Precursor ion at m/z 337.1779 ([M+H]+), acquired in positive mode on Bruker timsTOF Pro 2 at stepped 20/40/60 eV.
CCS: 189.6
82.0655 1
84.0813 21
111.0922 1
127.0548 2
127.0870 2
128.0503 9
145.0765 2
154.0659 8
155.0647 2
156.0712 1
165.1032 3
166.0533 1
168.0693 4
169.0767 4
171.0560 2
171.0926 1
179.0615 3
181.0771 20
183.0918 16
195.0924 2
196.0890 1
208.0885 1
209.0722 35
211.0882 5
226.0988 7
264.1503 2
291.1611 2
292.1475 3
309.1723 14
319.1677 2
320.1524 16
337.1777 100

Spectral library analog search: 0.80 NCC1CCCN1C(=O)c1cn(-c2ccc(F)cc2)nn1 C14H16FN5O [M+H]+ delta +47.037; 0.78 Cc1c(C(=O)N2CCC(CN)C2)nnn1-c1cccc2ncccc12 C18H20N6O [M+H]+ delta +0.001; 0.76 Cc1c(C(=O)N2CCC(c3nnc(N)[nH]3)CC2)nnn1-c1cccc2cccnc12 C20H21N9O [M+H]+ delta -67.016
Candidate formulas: C16H29ClO5 (+0.8 ppm), C18H20N6O (+2.3 ppm), C16H30FO2PS (+5.4 ppm), C14H26ClFN4O2 (-6.6 ppm), C19H25FO4 (-9.1 ppm); 39 CHNOPSFCl formulas within 10 ppm
Determine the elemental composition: C18H20N6O
Identify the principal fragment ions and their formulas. 320.1524 C18H18N5O+; 128.0503 C9H6N+; 84.0813 C5H10N+
What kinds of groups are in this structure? amide; primary amine; benzene ring; pyridine; pyrrolidine
Structure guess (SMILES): Cc1c(C(=O)N2CCCC2CN)nnn1-c1cccc2ncccc12
